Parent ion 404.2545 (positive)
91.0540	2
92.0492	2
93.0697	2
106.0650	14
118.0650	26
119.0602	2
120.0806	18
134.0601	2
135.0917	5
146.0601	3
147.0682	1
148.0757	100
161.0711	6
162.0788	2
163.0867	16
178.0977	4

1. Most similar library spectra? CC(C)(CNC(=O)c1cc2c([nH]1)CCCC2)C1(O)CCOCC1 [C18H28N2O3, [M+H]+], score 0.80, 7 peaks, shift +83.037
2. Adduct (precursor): [M+H]+
3. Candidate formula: C22H33N3O4
4. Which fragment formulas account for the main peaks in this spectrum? 148.0757 C9H10NO+; 120.0806 C8H10N+; 118.0650 C8H8N+
5. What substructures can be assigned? ester; amide; secondary amine; pyridine
6. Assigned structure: O=C(CCc1ccc(CNC(C(=O)OC2CCCC2)C2CCCCC2)cn1)NO
7. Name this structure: HDAC-IN-3
8. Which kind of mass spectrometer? Orbitrap ID-X
9. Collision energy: NCE 60%
